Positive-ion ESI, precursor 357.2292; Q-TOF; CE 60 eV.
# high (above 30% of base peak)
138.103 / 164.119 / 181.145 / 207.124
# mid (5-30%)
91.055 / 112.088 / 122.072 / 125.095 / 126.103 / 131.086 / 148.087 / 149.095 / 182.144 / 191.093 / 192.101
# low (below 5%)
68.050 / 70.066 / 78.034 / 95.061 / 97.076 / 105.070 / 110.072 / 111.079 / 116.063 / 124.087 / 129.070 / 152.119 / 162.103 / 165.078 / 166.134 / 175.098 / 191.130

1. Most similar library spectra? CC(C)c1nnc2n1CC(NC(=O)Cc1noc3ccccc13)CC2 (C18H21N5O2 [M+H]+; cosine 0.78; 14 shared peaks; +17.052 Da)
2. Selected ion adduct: [M+H]+
3. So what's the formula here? C20H28N4O2
4. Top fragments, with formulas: 207.124 C10H15N4O+; 181.145 C9H17N4+; 164.119 C9H14N3+; 148.087 C8H10N3+; 138.103 C7H12N3+; 126.103 C6H12N3+; 122.072 C6H8N3+; 91.055 C7H7+
5. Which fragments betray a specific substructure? 91.055 = benzyl/tropylium
6. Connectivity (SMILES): CC(C)c1nc2n(n1)CC(NC(=O)C(C)(O)C(C)c1ccccc1)CC2
